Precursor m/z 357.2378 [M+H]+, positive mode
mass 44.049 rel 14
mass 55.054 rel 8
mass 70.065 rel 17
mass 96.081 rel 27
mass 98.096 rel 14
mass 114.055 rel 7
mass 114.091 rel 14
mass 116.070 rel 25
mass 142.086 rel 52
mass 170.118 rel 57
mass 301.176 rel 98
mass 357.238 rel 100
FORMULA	C18H32N2O5
FRAGMENTS	301.176 C14H25N2O5+; 170.118 C9H16NO2+; 142.086 C7H12NO2+
SMILES	CCOC(=O)CN1CCC(OC2CC(NC(=O)OC(C)(C)C)C2)CC1
INSTRUMENT	Orbitrap ID-X
COLLISION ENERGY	stepped or merged NCE 20/30/60
